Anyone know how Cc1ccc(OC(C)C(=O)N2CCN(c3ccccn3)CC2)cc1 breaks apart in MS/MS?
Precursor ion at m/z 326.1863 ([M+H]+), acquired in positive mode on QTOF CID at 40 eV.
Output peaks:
Ion at 78.0342, int. 8 "C5H4N+"
Ion at 91.0551, int. 65 "C7H7+"
Ion at 95.0614, int. 14 "C5H7N2+"
Ion at 99.0688, int. 7 "C5H9NO+"
Ion at 105.0710, int. 7 "C8H9+"
Ion at 107.0614, int. 60 "C6H7N2+"
Ion at 107.0865, int. 42 "C8H11+"
Ion at 117.0706, int. 7 "C9H9+"
Ion at 119.0614, int. 100 "C7H7N2+"
Ion at 121.0769, int. 89 "C7H9N2+"
Ion at 133.0770, int. 4 "C8H9N2+"
Ion at 135.0814, int. 94 "C9H11O+"
Ion at 147.0926, int. 31 "C9H11N2+"
Ion at 161.0960, int. 5
Ion at 162.1033, int. 14 "C9H12N3+"
Ion at 164.1190, int. 16 "C9H14N3+"
